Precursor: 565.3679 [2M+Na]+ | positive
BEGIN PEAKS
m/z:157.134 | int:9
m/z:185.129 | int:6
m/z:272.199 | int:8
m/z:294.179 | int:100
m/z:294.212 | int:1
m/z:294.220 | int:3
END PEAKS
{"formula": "C13H25N3O3", "fragments": "294.179 C13H25N3NaO3+, 185.129 C9H17N2O2+, 157.134 C8H17N2O+", "groups": "amide; alcohol; secondary amine; tertiary amine; morpholine; pyrrolidine", "smiles": "C1CNC(C(=O)N(C)CC(O)CN2CCOCC2)C1", "instrument": "Bruker timsTOF Pro 2", "collision_energy": "20/40/60 eV combined", "ccs": "243.7"}
